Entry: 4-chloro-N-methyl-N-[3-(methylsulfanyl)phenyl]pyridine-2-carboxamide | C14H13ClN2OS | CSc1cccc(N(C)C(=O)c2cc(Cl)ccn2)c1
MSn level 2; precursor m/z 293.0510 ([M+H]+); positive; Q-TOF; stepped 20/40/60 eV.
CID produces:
│ No. │ mz │ Int. [%] │ label │
│ 1 │ 293.052 │ 30 │ C14H14ClN2OS+ │
│ 2 │ 246.056 │ 18 │ C13H11ClN2O+ │
│ 3 │ 231.033 │ 3 │ C12H8ClN2O+ │
│ 4 │ 139.990 │ 22 │ C6H3ClNO+ │
│ 5 │ 130.006 │ 4 │  │
│ 6 │ 120.081 │ 2 │  │
│ 7 │ 111.995 │ 100 │ C5H3ClN+ │
│ 8 │ 76.019 │ 13 │ C5H2N+ │
│ 9 │ 75.011 │ 2 │ C5HN+ │
